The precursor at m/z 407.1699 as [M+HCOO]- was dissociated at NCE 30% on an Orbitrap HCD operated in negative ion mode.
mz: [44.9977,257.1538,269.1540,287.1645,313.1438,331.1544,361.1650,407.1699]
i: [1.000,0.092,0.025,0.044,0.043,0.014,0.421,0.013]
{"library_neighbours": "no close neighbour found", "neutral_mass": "362.1729", "formula": "C20H26O6", "fragments": "361.1650 C20H25O6-, 257.1538 C17H21O2-, 44.9977 CHO2-", "rdbe": "8", "np_class": "Terpenoids; Diterpenoids; Secokaurane diterpenoids", "name": "Nodosin", "smiles": "C=C1C(=O)C23CC1CC(O)C2C12COC(O)C1C(C)(C)CCC2OC3=O", "reported_from": "Isodon sculponeatus, Isodon japonicus, Isodon nervosus and 9 more"}
